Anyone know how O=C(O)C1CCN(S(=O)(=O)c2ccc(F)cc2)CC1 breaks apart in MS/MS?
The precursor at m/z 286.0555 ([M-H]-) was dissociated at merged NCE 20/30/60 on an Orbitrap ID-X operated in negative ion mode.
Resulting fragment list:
63.962 164 O2S-
64.970 118 HO2S-
79.981 25 H2NO2S-
95.030 401 C6H4F-
110.041 136
111.025 25
158.992 774 C6H4FO2S-
174.002 294 C6H5FNO2S-
242.065 999 C11H13FNO2S-
286.055 940 C12H13FNO4S-
